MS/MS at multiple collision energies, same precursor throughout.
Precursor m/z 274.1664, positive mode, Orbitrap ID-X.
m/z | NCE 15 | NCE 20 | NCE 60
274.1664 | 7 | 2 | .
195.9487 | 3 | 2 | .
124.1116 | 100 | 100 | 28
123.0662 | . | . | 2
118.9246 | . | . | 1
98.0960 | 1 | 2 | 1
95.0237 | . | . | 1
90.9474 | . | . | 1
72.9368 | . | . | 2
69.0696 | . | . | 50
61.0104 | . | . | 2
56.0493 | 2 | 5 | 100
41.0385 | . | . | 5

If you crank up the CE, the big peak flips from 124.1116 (C8H14N+) to 56.0493 (C3H6N+).
Q: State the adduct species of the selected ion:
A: [M+H]+
Q: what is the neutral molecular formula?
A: C14H19N5O
Q: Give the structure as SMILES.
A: Cn1ccc(-c2noc(C3CCN3C3CCCC3)n2)n1
